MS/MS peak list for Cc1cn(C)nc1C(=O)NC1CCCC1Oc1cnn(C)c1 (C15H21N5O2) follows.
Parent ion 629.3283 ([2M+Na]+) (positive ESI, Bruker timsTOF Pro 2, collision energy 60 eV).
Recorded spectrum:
mz,Abundance,ion
146.0437,21,
228.1117,81,C11H15N3NaO+
326.1590,1000,C15H21N5NaO2+
CCS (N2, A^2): 251.0
